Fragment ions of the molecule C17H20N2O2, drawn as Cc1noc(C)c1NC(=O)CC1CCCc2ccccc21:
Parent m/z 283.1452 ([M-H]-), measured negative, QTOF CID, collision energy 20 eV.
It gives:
- strong (30-100%): 111.0559, 138.0439, 139.0524, 242.1188, 283.1471
- medium (5-30%): 98.0243, 110.0257, 242.1091
Ion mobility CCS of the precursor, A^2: 192.5
